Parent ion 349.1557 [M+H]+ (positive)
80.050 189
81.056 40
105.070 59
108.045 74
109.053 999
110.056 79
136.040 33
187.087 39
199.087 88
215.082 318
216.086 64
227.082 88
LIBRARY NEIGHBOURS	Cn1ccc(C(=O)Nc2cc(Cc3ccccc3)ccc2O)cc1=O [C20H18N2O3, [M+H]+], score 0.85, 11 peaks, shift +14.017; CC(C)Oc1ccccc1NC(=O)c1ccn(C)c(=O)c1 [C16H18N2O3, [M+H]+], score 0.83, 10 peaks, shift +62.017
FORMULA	C21H20N2O3
FRAGMENTS	227.082 C13H11N2O2+, 215.082 C12H11N2O2+, 199.087 C12H11N2O+, 109.053 C6H7NO+, 80.050 C5H6N+
SMILES	CC(Oc1ccccc1NC(=O)c1ccn(C)c(=O)c1)c1ccccc1
INSTRUMENT	Bruker timsTOF Pro 2
COLLISION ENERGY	60 eV
CCS	179.0
